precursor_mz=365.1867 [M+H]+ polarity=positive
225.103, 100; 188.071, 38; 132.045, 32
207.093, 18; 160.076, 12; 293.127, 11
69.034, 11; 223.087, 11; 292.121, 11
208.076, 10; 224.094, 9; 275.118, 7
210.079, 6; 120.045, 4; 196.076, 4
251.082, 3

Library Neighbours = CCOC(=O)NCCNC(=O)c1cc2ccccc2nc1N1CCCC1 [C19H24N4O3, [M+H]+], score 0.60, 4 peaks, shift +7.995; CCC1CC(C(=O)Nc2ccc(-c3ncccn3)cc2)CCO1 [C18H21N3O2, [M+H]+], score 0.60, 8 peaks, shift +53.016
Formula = C22H24N2O3
Precursor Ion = C22H25N2O3+
Fragments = 225.103 C14H13N2O+, 188.071 C11H10NO2+, 132.045 C8H6NO+
Groups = amide; benzene ring
Smiles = O=C(Nc1cccc(COCC2CC2)c1)c1cccc(NC(=O)C2CC2)c1
Instrument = Bruker timsTOF Pro 2
Collision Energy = 40 eV
Ccs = 196.7
